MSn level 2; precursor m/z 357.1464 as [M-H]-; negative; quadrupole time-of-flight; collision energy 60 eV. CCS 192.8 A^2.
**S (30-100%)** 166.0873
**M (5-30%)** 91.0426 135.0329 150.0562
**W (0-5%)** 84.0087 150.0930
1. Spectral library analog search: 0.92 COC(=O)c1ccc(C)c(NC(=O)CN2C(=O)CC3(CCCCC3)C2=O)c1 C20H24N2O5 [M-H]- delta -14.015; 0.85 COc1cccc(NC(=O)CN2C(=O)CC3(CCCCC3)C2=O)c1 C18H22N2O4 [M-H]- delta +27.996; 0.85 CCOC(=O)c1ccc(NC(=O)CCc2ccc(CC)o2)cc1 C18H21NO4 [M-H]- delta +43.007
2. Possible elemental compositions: C19H22N2O5 (+2.2 ppm), C17H27O6P (-2.4 ppm), C13H27ClN2O7 (+8.4 ppm); 73 CHNOPSFCl formulas within 10 ppm
3. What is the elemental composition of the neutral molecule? C19H22N2O5
4. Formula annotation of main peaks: 166.0873 C9H12NO2-, 150.0562 C8H8NO2-, 135.0329 C7H5NO2-, 91.0426 C6H5N-, 84.0087 C3H2NO2-
5. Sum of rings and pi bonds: 10
6. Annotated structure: C(C(=O)Nc1ccc(C(=O)OC)cc1)N1C(=O)CC2(CCCCC2)C1=O
7. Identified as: methyl 4-(2-{1,3-dioxo-2-azaspiro[4.5]decan-2-yl}acetamido)benzoate
